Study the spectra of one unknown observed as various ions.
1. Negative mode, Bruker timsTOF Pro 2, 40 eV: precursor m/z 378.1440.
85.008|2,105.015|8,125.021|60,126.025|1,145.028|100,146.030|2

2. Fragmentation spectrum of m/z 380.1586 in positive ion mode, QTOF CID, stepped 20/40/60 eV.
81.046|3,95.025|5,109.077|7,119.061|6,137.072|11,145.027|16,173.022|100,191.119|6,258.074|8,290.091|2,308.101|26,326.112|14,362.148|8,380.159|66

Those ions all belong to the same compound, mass 379.1513 from 378.1440 as [M-H]-, 379.1513 from 380.1586 as [M+H]+.
Give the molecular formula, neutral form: C19H20F3N3O2
Can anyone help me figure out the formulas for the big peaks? from the [M+H]+ precursor, 362.148 C19H19F3N3O+, 326.112 C15H15F3N3O2+, 308.101 C15H13F3N3O+, 173.022 C8H4F3O+, 145.027 C7H4F3+
Tentative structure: O=C(NC1CCOC1c1ccnn1CC1CC1)c1ccc(C(F)F)cc1F
Known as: rac-N-[(2R,3R)-2-[1-(cyclopropylmethyl)-1H-pyrazol-5-yl]oxolan-3-yl]-4-(difluoromethyl)-2-fluorobenzamide
